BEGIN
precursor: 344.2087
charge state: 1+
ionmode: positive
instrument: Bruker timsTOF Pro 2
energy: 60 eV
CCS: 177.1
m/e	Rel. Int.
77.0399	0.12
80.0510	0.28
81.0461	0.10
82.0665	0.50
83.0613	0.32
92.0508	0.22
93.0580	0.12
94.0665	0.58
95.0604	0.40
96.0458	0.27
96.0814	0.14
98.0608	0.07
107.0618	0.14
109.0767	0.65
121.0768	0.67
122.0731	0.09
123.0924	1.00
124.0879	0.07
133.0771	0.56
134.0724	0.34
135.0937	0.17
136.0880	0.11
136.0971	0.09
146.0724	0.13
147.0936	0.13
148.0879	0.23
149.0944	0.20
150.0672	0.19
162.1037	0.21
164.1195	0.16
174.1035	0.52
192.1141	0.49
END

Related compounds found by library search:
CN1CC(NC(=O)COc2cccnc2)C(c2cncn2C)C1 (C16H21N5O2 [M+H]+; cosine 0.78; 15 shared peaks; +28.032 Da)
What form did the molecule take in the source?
[M+H]+
Neutral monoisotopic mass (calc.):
343.2008
Possible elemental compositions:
C18H25N5O2 (+1.7 ppm), C13H31FN3O4P (-6.4 ppm), C15H29N5O2S (-8.1 ppm); 29 CHNOPSFCl formulas within 10 ppm
Anyone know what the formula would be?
C18H25N5O2
What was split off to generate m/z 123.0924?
C11H15N3O2
What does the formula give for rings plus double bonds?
9
Candidate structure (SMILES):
CN1CC(NC(=O)CCCOc2cccnc2)C(c2cncn2C)C1
